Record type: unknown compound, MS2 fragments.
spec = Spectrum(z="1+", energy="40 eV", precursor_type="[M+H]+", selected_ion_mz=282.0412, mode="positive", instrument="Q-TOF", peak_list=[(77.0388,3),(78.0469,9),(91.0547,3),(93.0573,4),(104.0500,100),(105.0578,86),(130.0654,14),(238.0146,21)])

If [M+H]+ is correct, the neutral compound is 282.0412 - 1.0073 = 281.0339 Da.
Formula: C10H10F3NO3S, +2.0 ppm, RDBE 5 (one of 42 candidates at 10 ppm).
How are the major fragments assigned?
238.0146 C8H7F3NO2S+, loss of C2H4O
130.0654 C9H8N+, loss of CH3F3O3S
105.0578 C7H7N+, loss of C3H4F3O3S
104.0500 C7H6N+, loss of C3H5F3O3S
93.0573 C6H7N+, loss of C4H4F3O3S
78.0469 C6H6+, loss of C4H5F3NO3S
77.0388 C6H5+, loss of C4H6F3NO3S; phenyl
The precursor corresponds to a C10H10F3NO3S species with structure O=S(=O)(c1ccccc1N1CC(O)C1)C(F)(F)F.
